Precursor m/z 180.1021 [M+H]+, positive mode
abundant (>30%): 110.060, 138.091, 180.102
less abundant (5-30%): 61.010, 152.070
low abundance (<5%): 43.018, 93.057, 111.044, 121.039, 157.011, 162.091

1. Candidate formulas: C10H13NO2 (+1.1 ppm)
2. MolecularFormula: C10H13NO2
3. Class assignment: Anilides
4. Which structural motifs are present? amide, benzene ring
5. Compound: phenacetin
6. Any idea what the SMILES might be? CCOc1ccc(NC(C)=O)cc1
7. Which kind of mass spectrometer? Orbitrap ID-X
8. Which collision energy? NCE 30
